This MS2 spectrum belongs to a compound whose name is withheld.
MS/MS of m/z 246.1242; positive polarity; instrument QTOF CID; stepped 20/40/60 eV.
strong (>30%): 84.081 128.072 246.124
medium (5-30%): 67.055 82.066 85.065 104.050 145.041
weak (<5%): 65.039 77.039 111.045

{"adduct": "[M+H]+", "formula": "C13H15N3O2", "smiles": "OC1CCCN(c2nc(-c3ccccc3)no2)C1"}
